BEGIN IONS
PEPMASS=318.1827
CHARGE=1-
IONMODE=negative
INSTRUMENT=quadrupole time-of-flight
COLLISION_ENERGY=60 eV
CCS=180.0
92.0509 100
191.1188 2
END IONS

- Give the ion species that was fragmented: [M-H]-
- What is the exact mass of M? 319.1896
- What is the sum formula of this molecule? C17H25N3O3
- Molecular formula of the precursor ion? C17H24N3O3-
- Annotate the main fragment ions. 92.0509 C6H6N-
- Groups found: amide, tertiary amine, benzene ring, morpholine
- Can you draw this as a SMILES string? CC(C)CNC(=O)c1ccccc1NC(=O)CN1CCOCC1
